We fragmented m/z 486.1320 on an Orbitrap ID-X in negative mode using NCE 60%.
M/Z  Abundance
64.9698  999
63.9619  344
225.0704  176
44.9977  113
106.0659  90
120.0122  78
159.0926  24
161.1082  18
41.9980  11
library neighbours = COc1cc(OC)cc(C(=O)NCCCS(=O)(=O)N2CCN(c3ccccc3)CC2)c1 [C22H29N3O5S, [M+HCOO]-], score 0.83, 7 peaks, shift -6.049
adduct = [M+HCOO]-
candidate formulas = C20H22F3N3O3S (+0.9 ppm), C15H20FN9O4S (-1.1 ppm), C10H23F4N9O2S2 (-3.2 ppm), C17H29ClFN3O3S2 (+3.4 ppm), C21H23F3NO4P (+4.8 ppm); 124 CHNOPSFCl formulas within 5 ppm
formula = C20H22F3N3O3S
fragments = 225.0704 C10H13N2O2S-, 64.9698 HO2S-, 63.9619 O2S-
smiles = O=C(NCCS(=O)(=O)N1CCN(c2ccccc2)CC1)c1ccccc1C(F)(F)F
